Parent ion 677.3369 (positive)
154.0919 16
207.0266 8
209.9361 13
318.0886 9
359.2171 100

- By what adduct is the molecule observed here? [2M+Na]+
- Top-ranked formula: C19H22FN3O
- Instrument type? Bruker timsTOF Pro 2
- CE: 40 eV
- CCS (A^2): 296.9
